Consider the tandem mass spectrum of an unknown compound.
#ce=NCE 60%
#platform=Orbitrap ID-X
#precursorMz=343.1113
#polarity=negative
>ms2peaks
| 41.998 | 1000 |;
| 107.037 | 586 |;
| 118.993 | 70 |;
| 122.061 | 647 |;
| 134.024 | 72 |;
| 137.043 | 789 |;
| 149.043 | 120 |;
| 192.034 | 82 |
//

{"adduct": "[M-H]-", "neutral_mass": "344.1195", "precursor_ion": "C18H19N2O3S-", "fragments": "149.043 C9H9S-; 137.043 C8H9S-; 122.061 C7H8NO-; 107.037 C6H5NO-; 41.998 CNO-", "diagnostic_ions": "41.998 = cyanate", "formula": "C18H20N2O3S", "rdbe": "10", "groups": "amide, methoxy, benzene ring, thiophene", "smiles": "COc1cccc(NC(=O)CNC(=O)c2cc3c(s2)CCCC3)c1"}
